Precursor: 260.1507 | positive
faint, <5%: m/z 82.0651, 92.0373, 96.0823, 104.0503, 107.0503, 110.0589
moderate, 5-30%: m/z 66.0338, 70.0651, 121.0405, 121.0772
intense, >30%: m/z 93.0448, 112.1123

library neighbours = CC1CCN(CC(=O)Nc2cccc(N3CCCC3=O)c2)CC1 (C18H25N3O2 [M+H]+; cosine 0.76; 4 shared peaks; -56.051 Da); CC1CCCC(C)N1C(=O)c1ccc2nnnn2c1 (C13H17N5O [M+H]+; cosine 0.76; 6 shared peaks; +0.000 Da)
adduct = [M+H]+
candidate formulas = C13H17N5O (+0.4 ppm), C10H18FN5O2 (-4.0 ppm), C12H21NO5 (+5.6 ppm), C12H22ClN3O (-6.6 ppm); 8 CHNOPSFCl formulas within 10 ppm
formula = C13H17N5O
name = 2,4-dimethyl-1-{[1,2,3,4]tetrazolo[1,5-a]pyridine-6-carbonyl}piperidine
smiles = CC1CCN(C(=O)c2ccc3nnnn3c2)C(C)C1
instrument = Bruker timsTOF Pro 2
collision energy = 40 eV
ccs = 165.4
